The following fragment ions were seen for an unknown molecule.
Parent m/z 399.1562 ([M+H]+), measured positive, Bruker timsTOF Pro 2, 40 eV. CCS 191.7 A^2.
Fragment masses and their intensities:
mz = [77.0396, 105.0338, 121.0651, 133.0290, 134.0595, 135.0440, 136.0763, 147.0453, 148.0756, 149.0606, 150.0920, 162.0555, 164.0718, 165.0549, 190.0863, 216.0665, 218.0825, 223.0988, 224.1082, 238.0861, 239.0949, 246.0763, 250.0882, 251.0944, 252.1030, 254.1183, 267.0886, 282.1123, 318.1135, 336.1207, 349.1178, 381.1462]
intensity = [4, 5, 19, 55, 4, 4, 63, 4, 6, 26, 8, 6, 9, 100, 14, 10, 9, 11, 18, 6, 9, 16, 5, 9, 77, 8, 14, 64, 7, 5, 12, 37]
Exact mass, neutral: 398.1478
Formula, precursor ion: C21H23N2O6+
Base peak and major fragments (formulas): 381.1462 C21H21N2O5+, 165.0549 C9H9O3+, 149.0606 C9H9O2+, 136.0763 C8H10NO+, 133.0290 C8H5O2+
Fragment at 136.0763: C8H10NO+
Which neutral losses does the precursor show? H2O (water) to 381.1462
List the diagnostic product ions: 121.0651 = methoxybenzyl
Assigned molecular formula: C21H22N2O6
double_bond_equivalents: 12
What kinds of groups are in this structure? carboxylic acid; amide; lactam; methoxy; benzene ring
Can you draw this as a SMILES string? COc1ccc(N2CC(C(=O)NCc3ccc(OC)c(C(=O)O)c3)CC2=O)cc1
